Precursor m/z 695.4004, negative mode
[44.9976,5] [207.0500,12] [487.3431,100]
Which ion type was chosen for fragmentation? [M+HCOO]-. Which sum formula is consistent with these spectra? C36H58O10. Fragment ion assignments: 487.3431 C30H47O5-, 207.0500 C7H11O7-, 44.9976 CHO2-. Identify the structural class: Lipids and lipid-like molecules > Prenol lipids > Terpene glycosides. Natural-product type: Terpenoids; Triterpenoids; Ursane and Taraxastane triterpenoids. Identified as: Pedunculoside. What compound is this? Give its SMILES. CC1CCC2(C(=O)OC3OC(CO)C(O)C(O)C3O)CCC3(C)C(=CCC4C5(C)CCC(O)C(C)(CO)C5CCC43C)C2C1(C)O. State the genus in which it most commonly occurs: Ilex. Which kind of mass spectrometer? Orbitrap ID-X. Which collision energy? NCE 30.
